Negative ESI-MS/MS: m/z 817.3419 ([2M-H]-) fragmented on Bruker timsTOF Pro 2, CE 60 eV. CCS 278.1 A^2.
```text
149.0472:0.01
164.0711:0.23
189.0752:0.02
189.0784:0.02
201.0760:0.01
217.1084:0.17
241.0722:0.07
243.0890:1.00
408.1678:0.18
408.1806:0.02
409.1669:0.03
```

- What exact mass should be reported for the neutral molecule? 409.1750
- Proposed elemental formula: C21H23N5O4
- Compound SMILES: COC(=O)c1ccc(C)c(NC(=O)CCc2c(C)nc3c(C(N)=O)cnn3c2C)c1
- Putative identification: methyl 3-(3-{3-carbamoyl-5,7-dimethylpyrazolo[1,5-a]pyrimidin-6-yl}propanamido)-4-methylbenzoate
